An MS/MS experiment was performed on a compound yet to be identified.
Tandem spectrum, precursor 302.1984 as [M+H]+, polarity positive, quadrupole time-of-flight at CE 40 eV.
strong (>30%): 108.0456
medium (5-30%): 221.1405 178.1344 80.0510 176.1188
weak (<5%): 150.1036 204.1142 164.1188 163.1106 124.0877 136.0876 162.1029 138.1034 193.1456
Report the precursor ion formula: C16H24N5O+. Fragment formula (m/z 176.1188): C10H14N3+. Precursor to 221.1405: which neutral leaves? C5H7N. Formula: C16H23N5O. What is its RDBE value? 8. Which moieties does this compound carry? amide, piperidine. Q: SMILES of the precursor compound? n1[nH]c(C(C)C)nc1C1CCCCN1C(=O)c1cccn1C.
